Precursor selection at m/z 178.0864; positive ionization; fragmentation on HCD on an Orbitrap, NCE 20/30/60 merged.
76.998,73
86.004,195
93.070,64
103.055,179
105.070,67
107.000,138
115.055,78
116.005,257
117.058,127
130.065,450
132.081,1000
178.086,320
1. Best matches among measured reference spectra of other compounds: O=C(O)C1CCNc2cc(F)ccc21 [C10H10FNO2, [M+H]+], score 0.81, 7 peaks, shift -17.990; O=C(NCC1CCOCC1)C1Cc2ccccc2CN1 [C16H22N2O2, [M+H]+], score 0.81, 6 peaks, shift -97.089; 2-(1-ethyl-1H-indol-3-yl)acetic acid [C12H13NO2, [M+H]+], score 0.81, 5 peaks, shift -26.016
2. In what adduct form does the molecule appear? [M+H]+
3. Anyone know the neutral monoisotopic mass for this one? 177.0790
4. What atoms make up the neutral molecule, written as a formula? C10H11NO2
5. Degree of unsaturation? 6
6. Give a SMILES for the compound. O=C(O)C1CNCc2ccccc21
